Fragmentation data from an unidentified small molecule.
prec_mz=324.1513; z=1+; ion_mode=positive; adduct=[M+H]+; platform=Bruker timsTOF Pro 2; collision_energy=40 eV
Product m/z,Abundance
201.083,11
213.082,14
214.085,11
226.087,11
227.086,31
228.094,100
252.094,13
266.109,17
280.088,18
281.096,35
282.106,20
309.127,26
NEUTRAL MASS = 323.1434
PRECURSOR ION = C19H19FN3O+
FRAGMENTS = 309.127 C18H16FN3O+; 281.096 C16H12FN3O+; 228.094 C13H11FN3+
FORMULA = C19H18FN3O
RDBE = 12
SMILES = CC(C)C#CC(=O)N1CCc2nnc(-c3cccc(F)c3)cc2C1
